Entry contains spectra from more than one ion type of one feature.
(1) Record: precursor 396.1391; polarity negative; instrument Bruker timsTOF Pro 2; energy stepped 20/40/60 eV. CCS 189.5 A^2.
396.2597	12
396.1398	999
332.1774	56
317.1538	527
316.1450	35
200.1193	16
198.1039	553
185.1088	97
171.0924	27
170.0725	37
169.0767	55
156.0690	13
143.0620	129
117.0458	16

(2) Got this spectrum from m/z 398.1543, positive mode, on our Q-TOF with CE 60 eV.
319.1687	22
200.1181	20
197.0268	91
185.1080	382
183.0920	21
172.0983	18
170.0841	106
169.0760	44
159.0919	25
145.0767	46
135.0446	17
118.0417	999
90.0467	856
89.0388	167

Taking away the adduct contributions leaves 397.1464 from 396.1391 as [M-H]-, 397.1470 from 398.1543 as [M+H]+.
FORMULA	C21H23N3O3S
FRAGMENTS	from the [M-H]- precursor, 317.1538 C20H19N3O-, 198.1039 C12H12N3-, 185.1088 C12H13N2-, 169.0767 C11H9N2-, 143.0620 C9H7N2-
SMILES	CS(=O)(=O)Cc1cccc(C(=O)N2CCCC(c3nc4ccccc4[nH]3)C2)c1
NAME	2-{1-[3-(methanesulfonylmethyl)benzoyl]piperidin-3-yl}-1H-1,3-benzodiazole
